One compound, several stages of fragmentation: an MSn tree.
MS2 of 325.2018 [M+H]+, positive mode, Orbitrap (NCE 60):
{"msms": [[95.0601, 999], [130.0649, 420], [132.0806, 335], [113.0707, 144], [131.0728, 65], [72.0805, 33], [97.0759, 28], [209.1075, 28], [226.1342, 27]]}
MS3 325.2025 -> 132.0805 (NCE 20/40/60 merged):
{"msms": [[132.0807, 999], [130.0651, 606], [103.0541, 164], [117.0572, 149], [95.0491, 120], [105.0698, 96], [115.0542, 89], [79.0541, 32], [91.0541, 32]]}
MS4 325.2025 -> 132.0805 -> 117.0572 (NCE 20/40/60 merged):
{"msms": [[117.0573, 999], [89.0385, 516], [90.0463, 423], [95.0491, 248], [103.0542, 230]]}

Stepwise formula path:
C19H25N4O+ -(C10H15N3O)-> C9H10N+ -(CH3)-> C8H7N+
Molecular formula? C19H24N4O
Connectivity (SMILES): Cc1cc(CN2Cc3ccccc3CC2C(=O)N2CCCC2)n[nH]1
